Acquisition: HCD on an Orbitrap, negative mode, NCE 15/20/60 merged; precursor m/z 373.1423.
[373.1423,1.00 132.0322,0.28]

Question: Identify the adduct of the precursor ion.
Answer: [M+Cl]-
Question: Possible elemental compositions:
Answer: C17H21F3N4 (+3.2 ppm), C19H27FO2S (+3.9 ppm), C19H22N4O2 (-4.1 ppm), C7H19F5N10 (+4.3 ppm), C11H24ClFN8O (-4.9 ppm); 22 CHNOPSFCl formulas within 5 ppm
Question: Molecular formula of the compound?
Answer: C19H22N4O2
Question: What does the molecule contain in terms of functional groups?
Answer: tertiary amine, urea, benzene ring
Question: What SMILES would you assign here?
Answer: CN(C)Cc1noc2ccc(NC(=O)NCCc3ccccc3)cc12
